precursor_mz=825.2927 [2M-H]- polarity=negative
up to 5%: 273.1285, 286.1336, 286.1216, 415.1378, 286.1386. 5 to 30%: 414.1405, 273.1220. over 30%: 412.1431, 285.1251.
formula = C22H24ClN3O3
smiles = C1(C(=O)NCC(=O)Nc2c(C)cc(C)cc2C)CC(=O)N(c2ccccc2Cl)C1
instrument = Bruker timsTOF Pro 2
collision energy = 20 eV
ccs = 276.1
